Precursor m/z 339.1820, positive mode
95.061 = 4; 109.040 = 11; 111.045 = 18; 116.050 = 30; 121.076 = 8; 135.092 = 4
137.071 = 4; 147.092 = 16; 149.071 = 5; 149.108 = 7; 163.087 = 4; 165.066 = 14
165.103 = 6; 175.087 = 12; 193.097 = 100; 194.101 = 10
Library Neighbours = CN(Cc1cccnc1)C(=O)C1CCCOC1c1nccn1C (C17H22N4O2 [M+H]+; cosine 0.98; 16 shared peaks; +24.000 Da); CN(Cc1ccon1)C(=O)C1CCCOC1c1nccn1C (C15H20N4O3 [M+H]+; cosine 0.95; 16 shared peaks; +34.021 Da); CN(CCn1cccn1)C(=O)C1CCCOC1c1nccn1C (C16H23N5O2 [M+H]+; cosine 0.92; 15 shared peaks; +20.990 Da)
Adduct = [M+H]+
Candidate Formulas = C19H22N4O2 (+1.3 ppm), C15H27FO7 (+1.9 ppm), C16H26ClF3N2 (+3.1 ppm); 39 CHNOPSFCl formulas within 10 ppm
Formula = C19H22N4O2
Smiles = CN(Cc1ccc(C#N)cc1)C(=O)C1CCCOC1c1nccn1C
Name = (2R,3R)-N-[(4-cyanophenyl)methyl]-N-methyl-2-(1-methyl-1H-imidazol-2-yl)oxane-3-carboxamide
Instrument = Bruker timsTOF Pro 2
Collision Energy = 40 eV
Ccs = 178.7
